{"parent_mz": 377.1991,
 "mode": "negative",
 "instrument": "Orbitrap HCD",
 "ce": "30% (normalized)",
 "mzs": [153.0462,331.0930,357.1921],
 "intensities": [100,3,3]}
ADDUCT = [M-H]-
FORMULA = C19H27FN4O3
SMILES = N(CC1(N2CCOCC2)CCCCC1)C(=O)Nc1cc(C(N)=O)ccc1F
